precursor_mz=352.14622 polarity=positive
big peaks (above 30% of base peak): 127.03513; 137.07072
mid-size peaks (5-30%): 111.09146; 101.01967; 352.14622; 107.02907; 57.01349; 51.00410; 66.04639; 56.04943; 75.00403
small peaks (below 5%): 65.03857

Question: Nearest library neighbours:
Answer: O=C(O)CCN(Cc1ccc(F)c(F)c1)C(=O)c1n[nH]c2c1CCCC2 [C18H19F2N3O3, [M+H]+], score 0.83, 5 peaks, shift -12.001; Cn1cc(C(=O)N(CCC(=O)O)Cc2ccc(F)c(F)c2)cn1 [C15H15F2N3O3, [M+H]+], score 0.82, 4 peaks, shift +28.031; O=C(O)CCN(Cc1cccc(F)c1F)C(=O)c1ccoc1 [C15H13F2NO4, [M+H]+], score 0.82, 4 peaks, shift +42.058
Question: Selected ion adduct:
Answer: [M+H]+
Question: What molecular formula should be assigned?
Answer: C17H19F2N3O3
Question: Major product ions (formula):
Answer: 137.07072 C7H9N2O+; 127.03513 C7H5F2+; 111.09146 C6H11N2+; 107.02907 C7H4F+; 56.04943 C3H6N+
Question: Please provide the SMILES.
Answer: Cc1nn(C)c(C)c1C(=O)N(CCC(=O)O)Cc1ccc(F)c(F)c1
Question: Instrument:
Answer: Orbitrap ID-X, MSn scans merged into one pseudo-MS2
Question: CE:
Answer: merged NCE 20/30/40/60
